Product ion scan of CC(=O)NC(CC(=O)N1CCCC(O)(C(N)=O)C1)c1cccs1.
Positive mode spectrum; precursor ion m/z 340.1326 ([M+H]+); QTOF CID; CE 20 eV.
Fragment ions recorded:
137.0058 (999, C7H5OS+), 281.0956 (866, C13H17N2O3S+), 145.0976 (627, C6H13N2O2+), 154.0323 (87, C7H8NOS+), 127.0872 (85, C6H11N2O+), 196.0425 (71, C9H10NO2S+), 143.0822 (41, C6H11N2O2+), 236.0734 (37, C12H14NO2S+)
